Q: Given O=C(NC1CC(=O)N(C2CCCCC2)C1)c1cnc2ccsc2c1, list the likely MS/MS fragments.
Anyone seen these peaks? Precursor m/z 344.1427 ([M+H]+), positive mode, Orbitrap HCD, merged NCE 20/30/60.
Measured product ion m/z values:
{55.0542; 13 / 56.0494; 5 / 83.0854; 7 / 84.0442; 89 / 136.0215; 3 / 152.0164; 6 / 162.0007; 17 / 166.1226; 100 / 179.0274; 19 / 262.0645; 11 / 344.1423; 16}
